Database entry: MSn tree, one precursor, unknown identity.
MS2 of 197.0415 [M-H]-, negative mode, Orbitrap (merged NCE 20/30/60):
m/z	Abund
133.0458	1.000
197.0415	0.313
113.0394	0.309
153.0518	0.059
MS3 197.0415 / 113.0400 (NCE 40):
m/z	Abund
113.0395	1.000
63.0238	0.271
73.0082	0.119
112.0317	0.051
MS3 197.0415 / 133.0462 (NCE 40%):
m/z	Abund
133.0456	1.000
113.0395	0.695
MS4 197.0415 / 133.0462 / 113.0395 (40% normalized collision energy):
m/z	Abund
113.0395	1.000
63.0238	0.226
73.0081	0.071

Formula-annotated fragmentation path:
C10H7F2O2-, minus CH2F2O2 gives C9H5-
C10H7F2O2-, minus CHFO2 gives C9H6F-, minus FH gives C9H5-
Q: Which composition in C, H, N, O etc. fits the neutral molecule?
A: C10H8F2O2
Q: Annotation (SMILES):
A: O=C(O)C1CC1c1cccc(F)c1F
